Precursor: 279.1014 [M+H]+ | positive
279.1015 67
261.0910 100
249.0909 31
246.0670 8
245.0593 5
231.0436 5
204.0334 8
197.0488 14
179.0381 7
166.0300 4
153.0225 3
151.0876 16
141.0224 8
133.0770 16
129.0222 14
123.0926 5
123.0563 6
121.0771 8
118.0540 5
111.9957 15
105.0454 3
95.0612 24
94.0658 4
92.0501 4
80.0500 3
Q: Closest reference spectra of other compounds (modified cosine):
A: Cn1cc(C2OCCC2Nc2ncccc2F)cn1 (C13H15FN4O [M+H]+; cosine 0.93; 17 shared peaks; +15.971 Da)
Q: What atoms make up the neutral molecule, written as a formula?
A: C13H15ClN4O
Q: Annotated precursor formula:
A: C13H16ClN4O+
Q: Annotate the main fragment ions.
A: 261.0910 C13H14ClN4+; 249.0909 C12H14ClN4+; 95.0612 C5H7N2+
Q: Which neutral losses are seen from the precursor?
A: H2O (water) to 261.0910, CH2O (formaldehyde) to 249.0909
Q: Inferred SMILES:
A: Cn1cc(C2OCCC2Nc2ncccc2Cl)cn1
Q: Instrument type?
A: Bruker timsTOF Pro 2
Q: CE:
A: 20/40/60 eV combined
Q: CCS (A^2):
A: 161.3
